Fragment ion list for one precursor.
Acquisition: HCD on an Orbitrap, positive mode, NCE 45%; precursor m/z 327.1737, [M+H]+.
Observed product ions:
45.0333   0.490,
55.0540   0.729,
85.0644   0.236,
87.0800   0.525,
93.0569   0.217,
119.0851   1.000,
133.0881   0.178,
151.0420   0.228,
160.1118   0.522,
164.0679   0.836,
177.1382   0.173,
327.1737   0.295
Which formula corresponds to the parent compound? C16H26N2O3S
Output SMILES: c1cccnc1CCC1CCCN1S(=O)(=O)CC(C)COC
